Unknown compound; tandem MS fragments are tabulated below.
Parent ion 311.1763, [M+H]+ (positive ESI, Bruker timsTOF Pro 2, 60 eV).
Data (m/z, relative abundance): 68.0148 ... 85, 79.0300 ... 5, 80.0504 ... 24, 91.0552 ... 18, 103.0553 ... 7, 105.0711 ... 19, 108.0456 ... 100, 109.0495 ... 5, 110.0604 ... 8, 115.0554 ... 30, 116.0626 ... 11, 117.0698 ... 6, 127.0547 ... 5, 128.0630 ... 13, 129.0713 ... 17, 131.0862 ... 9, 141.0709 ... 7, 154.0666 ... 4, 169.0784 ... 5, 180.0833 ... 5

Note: [M+H]+ assumed; M = 311.1763 - 1.0073 = 310.1690 Da.
Note: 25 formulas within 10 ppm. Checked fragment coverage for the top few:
C16H23FN2O3 -0.8 ppm, 95%
C19H22N2O2 +2.9 ppm, 99%
C12H19FN8O +7.9 ppm, 98%
C16H26N2O2S -8.0 ppm, 93%
Preferred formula C19H22N2O2 -- +2.9 ppm, RDBE 10, strongest fragment support.
What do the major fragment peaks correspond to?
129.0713 C10H9+, loss of C9H14N2O2
115.0554 C9H7+, loss of C10H16N2O2
108.0456 C6H6NO+, loss of C13H17NO
105.0711 C8H9+, loss of C11H14N2O2
91.0552 C7H7+, loss of C12H16N2O2; benzyl/tropylium
80.0504 C5H6N+, loss of C14H17NO2
68.0148 C3H2NO+, loss of C16H21NO
Interpreted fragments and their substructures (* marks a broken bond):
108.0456 *c1conc1C1CC1
105.0711 *C(*)c1ccccc1C
91.0552 *c1ccccc1C
80.0504 *C1CCN(*)CC1
Output: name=1-(3-cyclopropyl-1,2-oxazole-4-carbonyl)-4-(2-methylphenyl)piperidine; formula=C19H22N2O2; smiles=Cc1ccccc1C1CCN(C(=O)c2conc2C2CC2)CC1
